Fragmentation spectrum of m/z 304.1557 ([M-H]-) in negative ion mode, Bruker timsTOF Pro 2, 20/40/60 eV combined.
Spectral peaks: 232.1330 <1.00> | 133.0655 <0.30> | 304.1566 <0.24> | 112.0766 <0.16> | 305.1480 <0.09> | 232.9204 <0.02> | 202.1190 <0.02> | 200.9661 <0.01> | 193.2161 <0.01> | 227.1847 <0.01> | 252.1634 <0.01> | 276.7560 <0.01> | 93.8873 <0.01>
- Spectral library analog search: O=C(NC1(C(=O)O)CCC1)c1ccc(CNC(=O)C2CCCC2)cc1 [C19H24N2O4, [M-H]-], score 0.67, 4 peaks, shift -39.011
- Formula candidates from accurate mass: C17H23NO4 (+0.9 ppm), C10H23N7O2S (-1.4 ppm), C15H25F2NOS (+1.6 ppm), C10H20F5N5 (-3.0 ppm), C13H19N7O2 (+9.7 ppm); 18 CHNOPSFCl formulas within 10 ppm
- Which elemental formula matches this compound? C17H23NO4
- In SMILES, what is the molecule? Cc1ccc(C2OCCCC2C(=O)N(C)CCC(=O)O)cc1
